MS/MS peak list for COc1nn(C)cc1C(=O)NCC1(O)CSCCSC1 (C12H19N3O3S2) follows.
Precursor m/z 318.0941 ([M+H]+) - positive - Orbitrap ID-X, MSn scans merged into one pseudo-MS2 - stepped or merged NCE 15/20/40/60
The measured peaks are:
      质荷比      相对强度        归属
-----------------------------
  44.9793         9      CHS+
  61.0105         8    C2H5S+
  71.0602         8   C3H7N2+
  82.0286         6   C4H4NO+
  84.0027         7    C4H4S+
  85.0105         8    C4H5S+
  99.0261        11    C5H7S+
 104.9826         8   C3H5S2+
 116.9825        10   C4H5S2+
 139.0500       100 C6H7N2O2+
 145.0138        55   C6H9S2+
 300.0837        60 C12H18N3O2S2+
